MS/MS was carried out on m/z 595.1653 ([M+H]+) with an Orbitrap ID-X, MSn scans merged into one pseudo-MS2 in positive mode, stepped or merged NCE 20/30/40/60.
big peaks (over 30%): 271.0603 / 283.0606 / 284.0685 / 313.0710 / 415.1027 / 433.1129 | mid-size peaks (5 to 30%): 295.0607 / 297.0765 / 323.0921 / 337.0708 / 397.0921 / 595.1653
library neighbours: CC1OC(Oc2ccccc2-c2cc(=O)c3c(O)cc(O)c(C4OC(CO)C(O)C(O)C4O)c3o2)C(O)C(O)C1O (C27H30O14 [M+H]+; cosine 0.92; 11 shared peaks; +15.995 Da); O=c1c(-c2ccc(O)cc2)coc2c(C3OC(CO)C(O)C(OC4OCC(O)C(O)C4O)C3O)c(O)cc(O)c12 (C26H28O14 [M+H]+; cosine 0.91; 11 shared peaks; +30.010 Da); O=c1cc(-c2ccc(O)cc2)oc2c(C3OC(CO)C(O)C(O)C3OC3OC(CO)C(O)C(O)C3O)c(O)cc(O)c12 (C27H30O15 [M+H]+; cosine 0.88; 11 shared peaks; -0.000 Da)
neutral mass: 594.1585
formula: C27H30O15
fragments: 433.1129 C21H21O10+; 313.0710 C17H13O6+; 283.0606 C16H11O5+
neutral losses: C6H10O5 (an anhydrohexose) to 433.1129
np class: Shikimates and Phenylpropanoids / Flavonoids / Flavones
groups: phenol; alcohol; benzene ring
smiles: O=c1cc(-c2ccc(O)cc2)oc2c(C3OC(CO)C(O)C(O)C3O)c(O)c(C3OC(CO)C(O)C(O)C3O)c(O)c12
name: Vicenin 2
reported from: Passiflora incarnata, Citrus reticulata, Citrus deliciosa and others
